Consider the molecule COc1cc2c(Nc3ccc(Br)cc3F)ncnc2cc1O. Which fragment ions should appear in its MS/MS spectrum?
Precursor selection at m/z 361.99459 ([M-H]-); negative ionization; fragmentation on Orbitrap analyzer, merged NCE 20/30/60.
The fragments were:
78.91827 100 Br-
219.04269 4
247.03767 8 C14H5N3O2-
262.06177 8 C15H8N3O2-
298.96894 10
326.96461 67 C14H6BrN3O2-
341.98815 56 C15H9BrN3O2-
361.99467 24 C15H10BrFN3O2-
